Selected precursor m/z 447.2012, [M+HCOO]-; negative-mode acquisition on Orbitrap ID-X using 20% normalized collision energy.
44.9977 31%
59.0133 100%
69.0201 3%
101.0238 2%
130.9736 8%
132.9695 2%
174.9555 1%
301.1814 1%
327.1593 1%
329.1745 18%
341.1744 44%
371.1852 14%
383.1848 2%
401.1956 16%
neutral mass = 402.2042
candidate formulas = C23H30O6 (-3.1 ppm), C15H32ClFN4O5 (-3.8 ppm), C19H34N2O3S2 (+4.8 ppm); 44 CHNOPSFCl formulas within 5 ppm
formula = C23H30O6
fragments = 341.1744 C21H25O4-; 59.0133 C2H3O2-; 44.9977 CHO2-
class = Pregnane steroids
smiles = CC(=O)OCC(=O)C1(O)CCC2C3CCC4=CC(=O)CCC4(C)C3C(=O)CC21C
name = Cortisone acetate
